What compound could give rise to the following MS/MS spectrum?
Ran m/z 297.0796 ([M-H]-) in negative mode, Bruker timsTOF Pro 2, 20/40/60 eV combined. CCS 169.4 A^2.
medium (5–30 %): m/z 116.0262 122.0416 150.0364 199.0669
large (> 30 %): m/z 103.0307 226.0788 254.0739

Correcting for [M-H]-, the parent compound comes out at 297.0796 + 1.0073 = 298.0869 Da.
Taking C15H11FN4O2 from the 46 candidates at 10 ppm (+0.9 ppm error, RDBE 12).
My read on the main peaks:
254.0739 C14H9FN3O-, loss of isocyanic acid (CHNO)
226.0788 C13H9FN3-, loss of C2HNO2
199.0669 C12H8FN2-, loss of C3H2N2O2
150.0364 C8H5FNO-, loss of C7H5N3O
122.0416 C7H5FN-, loss of C8H5N3O2
Fragmentation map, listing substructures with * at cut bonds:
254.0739 *C(NC(=O)c1ccc(C#N)cn1)c1ccc(F)cc1
150.0364 *C(C(N)=O)c1ccc(F)cc1
122.0416 *NC(*)c1ccc(F)cc1
Thus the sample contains 2-[(5-cyanopyridin-2-yl)formamido]-2-(4-fluorophenyl)acetamide (C15H11FN4O2), drawn as N#Cc1ccc(C(=O)NC(C(N)=O)c2ccc(F)cc2)nc1.
